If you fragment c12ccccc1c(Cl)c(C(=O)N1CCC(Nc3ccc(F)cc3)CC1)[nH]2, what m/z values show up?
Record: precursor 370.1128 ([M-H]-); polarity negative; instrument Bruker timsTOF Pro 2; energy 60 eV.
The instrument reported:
90.0355=8%
110.0419=91% <C6H5FN->
136.0557=7% <C8H7FN->
141.0460=12% <C9H5N2->
149.0042=38% <C8H4ClN->
150.0123=100%
163.0209=30%
169.0421=9%
259.0644=5% <C14H12ClN2O->
Collision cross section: 189.8
